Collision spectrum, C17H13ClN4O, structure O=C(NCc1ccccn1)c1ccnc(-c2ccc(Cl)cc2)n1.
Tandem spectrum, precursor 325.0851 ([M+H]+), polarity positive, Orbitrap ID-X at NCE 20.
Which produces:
dominant, over 30% | 325.085
intermediate, 5 to 30% | 110.060 191.037 307.075
minor, up to 5% | 135.055
